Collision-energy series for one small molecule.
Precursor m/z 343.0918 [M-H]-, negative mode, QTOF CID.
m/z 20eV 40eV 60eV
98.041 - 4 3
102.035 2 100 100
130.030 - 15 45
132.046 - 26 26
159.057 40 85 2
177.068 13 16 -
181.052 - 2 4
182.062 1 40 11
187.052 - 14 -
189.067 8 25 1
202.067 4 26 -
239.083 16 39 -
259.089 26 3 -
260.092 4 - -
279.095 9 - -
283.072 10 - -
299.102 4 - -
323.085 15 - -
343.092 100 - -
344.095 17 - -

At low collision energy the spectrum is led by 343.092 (C15H14F3N2O4-); at high energy, 102.035 (C7H4N-) takes over.
Q: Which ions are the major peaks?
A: 323.085 C15H13F2N2O4-; 283.072 C15H11N2O4-; 259.089 C14H12FN2O2-; 189.067 C10H9N2O2-; 187.052 C10H7N2O2-; 130.030 C8H4NO-; 102.035 C7H4N-
Q: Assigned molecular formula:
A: C15H15F3N2O4
Q: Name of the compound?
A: (3S,4S)-1-[3-(methylcarbamoyl)benzoyl]-4-(trifluoromethyl)pyrrolidine-3-carboxylic acid
Q: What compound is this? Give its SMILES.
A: CNC(=O)c1cccc(C(=O)N2CC(C(=O)O)C(C(F)(F)F)C2)c1
